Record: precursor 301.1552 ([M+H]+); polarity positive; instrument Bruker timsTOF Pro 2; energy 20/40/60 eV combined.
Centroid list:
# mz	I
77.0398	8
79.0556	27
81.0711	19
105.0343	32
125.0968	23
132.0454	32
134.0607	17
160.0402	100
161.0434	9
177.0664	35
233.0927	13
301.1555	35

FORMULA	C17H20N2O3
NAME	5-hydroxy-N-{5-oxaspiro[3.5]nonan-8-yl}-1H-indole-2-carboxamide
SMILES	O=C(NC1CCOC2(CCC2)C1)c1cc2cc(O)ccc2[nH]1
